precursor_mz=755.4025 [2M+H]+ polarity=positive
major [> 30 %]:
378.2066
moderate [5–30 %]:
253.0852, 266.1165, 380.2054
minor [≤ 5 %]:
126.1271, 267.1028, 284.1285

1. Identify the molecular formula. C19H28ClN5O
2. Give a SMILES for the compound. CN1CCN(C(=O)c2nc(N3CCCC3)ncc2Cl)C2(CCCCC2)C1
3. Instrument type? Bruker timsTOF Pro 2
4. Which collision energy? 40 eV
5. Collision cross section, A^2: 272.8
